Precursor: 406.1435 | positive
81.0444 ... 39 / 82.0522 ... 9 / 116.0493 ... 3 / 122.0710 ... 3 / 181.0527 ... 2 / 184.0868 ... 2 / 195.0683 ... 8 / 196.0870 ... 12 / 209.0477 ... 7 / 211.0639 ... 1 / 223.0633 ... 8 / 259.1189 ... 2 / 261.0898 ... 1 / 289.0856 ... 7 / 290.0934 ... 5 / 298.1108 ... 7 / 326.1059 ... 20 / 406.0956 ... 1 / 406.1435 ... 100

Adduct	[M+H]+
Neutral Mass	405.1356
Formula	C22H20ClN5O
Class	Diazinanes / Piperazines
Smiles	N#Cc1ccc(Cn2cncc2CN2CCN(c3cccc(Cl)c3)C(=O)C2)cc1
Instrument	Orbitrap ID-X
Collision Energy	20% (normalized)
